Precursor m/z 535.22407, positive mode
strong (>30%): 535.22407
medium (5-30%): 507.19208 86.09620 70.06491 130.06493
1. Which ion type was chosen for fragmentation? [M]+
2. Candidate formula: C33H31N2O5+
3. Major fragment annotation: 507.19208 C31H27N2O5+; 130.06493 C9H8N+; 86.09620 C5H12N+; 70.06491 C4H8N+
4. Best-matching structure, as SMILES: O=C(O)c1ccc(C(=O)O)c(C2=c3cc4c5c(c3Oc3c2cc2c6c3CCCN6CCC2)CCC[N+]=5CCC4)c1
5. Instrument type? Orbitrap ID-X
6. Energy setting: merged NCE 20/60/75
